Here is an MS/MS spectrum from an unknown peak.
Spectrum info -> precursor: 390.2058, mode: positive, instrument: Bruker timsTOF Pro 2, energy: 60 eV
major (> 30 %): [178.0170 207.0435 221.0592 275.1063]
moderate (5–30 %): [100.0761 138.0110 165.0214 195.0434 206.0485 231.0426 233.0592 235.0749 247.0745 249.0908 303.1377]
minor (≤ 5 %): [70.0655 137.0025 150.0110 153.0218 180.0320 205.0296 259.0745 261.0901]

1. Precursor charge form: [M+H]+
2. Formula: C20H28ClN5O
3. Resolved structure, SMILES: O1CCN(CC2CCCN(c3nnc(-c4ccccc4Cl)n3CC)C2)CC1
4. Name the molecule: 4-{[(3S)-1-[5-(2-chlorophenyl)-4-ethyl-4H-1,2,4-triazol-3-yl]piperidin-3-yl]methyl}morpholine
